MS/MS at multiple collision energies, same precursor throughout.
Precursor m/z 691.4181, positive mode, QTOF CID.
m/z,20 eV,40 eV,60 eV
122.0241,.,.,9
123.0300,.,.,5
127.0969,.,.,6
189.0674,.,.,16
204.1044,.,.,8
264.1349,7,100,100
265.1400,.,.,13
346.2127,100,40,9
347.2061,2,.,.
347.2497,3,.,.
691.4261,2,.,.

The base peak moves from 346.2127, C19H28N3O3+, at the lowest energy to 264.1349, C13H18N3O3+, at the highest.
ADDUCT	[2M+H]+
FRAGMENTS	346.2127 C19H28N3O3+, 264.1349 C13H18N3O3+, 189.0674 C10H9N2O2+
FORMULA	C19H27N3O3
SMILES	CN1CCOC2CN(C(=O)c3ccnc(OC4CCCCC4)c3)CC21
